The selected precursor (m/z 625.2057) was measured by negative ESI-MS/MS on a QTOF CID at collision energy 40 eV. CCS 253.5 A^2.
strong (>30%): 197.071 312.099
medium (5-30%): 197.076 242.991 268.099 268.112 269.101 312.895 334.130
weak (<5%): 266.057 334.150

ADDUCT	[2M-H]-
NEUTRAL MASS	313.1063
FORMULA	C16H15N3O4
FRAGMENTS	312.099 C16H14N3O4-, 197.071 C12H9N2O-
GROUPS	carboxylic acid; amide; benzene ring; pyridine
SMILES	C(C)(NC(=O)c1ccc(NC(=O)c2ccccn2)cc1)C(=O)O
NAME	2-{[4-(pyridine-2-amido)phenyl]formamido}propanoic acid
